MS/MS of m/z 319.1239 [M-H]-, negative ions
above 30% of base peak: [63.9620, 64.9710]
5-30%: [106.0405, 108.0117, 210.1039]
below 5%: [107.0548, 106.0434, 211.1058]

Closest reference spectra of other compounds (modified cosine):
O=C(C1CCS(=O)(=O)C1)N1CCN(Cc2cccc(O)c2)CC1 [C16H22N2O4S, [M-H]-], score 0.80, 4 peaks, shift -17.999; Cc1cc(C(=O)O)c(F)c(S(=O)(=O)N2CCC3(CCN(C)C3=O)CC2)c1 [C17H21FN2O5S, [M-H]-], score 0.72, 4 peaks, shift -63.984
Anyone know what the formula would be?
C15H20N4O2S
Formula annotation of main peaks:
106.0405 C5H4N3-, 64.9710 HO2S-, 63.9620 O2S-
Annotation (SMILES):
CN(C)S(=O)(=O)Cc1ccc(CNc2ncncc2C)cc1
MS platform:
Bruker timsTOF Pro 2
Which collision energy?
60 eV
CCS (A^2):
177.6
